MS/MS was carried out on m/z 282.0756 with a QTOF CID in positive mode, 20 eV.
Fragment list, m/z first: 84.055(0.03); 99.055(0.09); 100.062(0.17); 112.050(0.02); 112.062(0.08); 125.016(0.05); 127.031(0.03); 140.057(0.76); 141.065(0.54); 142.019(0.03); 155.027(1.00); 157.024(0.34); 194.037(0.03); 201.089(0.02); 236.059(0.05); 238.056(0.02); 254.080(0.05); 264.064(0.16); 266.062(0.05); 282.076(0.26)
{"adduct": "[M+H]+", "formula": "C11H12ClN5O2", "smiles": "Cc1cc(Cl)ccc1OCC(=O)Nc1nnn(C)n1"}
